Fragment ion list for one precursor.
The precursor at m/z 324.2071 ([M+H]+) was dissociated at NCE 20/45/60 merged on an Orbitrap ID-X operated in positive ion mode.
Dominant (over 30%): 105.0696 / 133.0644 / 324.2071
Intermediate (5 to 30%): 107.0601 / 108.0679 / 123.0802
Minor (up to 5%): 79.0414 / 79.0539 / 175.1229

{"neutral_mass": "323.1998", "fragments": "133.0644 C9H9O+; 108.0679 C6H8N2+; 105.0696 C8H9+", "formula": "C20H25N3O", "rdbe": "10", "groups": "amide; benzene ring; pyridine; piperidine", "smiles": "Cc1ccc(C)c(C(=O)NCC2CCN(c3ccncc3)CC2)c1"}
